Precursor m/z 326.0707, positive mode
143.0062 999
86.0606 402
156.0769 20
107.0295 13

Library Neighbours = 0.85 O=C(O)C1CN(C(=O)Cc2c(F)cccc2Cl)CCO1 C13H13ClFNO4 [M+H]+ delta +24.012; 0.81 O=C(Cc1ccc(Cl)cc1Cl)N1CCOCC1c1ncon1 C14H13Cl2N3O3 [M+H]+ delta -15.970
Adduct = [M+H]+
Formula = C14H13ClFN3O3
Fragments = 143.0062 C7H5ClF+, 86.0606 C4H8NO+
Rdbe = 9
Smiles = c1ccc(F)c(CC(=O)N2CCOCC2c2ncon2)c1Cl
Name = 2-(2-chloro-6-fluorophenyl)-1-[3-(1,2,4-oxadiazol-3-yl)morpholin-4-yl]ethan-1-one
Instrument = Bruker timsTOF Pro 2
Collision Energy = 40 eV
Ccs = 163.6
